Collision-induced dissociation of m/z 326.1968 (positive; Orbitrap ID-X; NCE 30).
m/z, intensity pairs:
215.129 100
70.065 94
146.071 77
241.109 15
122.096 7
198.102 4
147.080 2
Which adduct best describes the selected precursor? [M+H]+
So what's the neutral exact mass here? 325.1903
Annotated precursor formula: C18H24N5O+
Formula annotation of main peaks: 241.109 C13H13N4O+; 215.129 C12H15N4+; 198.102 C12H12N3+; 146.071 C8H8N3+; 70.065 C4H8N+
What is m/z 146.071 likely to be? C8H8N3+
Which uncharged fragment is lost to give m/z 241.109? C5H11N
Marker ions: 70.065 = pyrrolinium (proline/pyrrolidine immonium)
What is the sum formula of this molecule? C18H23N5O
Q: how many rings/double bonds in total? 10
Structural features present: urea, benzene ring, pyrrolidine
Inferred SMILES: O=C(NC1CCCC1)N1CCCC1c1nc(-c2ccccc2)n[nH]1
